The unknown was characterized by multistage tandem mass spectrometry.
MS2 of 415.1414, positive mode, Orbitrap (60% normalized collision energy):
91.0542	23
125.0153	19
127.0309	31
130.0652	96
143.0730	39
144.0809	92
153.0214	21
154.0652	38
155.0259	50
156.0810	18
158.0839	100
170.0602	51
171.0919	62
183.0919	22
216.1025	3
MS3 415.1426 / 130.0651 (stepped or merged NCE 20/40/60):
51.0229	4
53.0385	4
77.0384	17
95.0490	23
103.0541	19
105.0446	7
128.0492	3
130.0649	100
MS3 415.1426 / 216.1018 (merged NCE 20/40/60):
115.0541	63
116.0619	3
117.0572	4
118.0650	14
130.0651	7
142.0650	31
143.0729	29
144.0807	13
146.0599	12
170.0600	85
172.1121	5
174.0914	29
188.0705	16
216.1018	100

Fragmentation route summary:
C22H24ClN2O4+, minus C13H16ClNO4 gives C9H8N+
C22H24ClN2O4+, minus C9H10ClNO2 gives C13H14NO2+
Which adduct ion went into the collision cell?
[M+H]+
Composition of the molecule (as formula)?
C22H23ClN2O4
Write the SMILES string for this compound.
CCOC(=O)C(Cc1c[nH]c2ccccc12)NC(=O)COc1ccc(Cl)c(C)c1
